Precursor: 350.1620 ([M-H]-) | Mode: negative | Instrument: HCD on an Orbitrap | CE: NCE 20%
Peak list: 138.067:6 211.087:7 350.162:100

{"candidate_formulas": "C19H21N5O2 (-0.7 ppm), C10H23FN9O2P (-1.0 ppm), C16H30FNO2S2 (-2.6 ppm); 19 CHNOPSFCl formulas within 5 ppm", "formula": "C19H21N5O2", "fragments": "211.087 C13H11N2O-, 138.067 C6H8N3O-", "smiles": "CN(C)c1cncc(OC2CCN(C(=O)c3ccc4[nH]ccc4c3)C2)n1"}
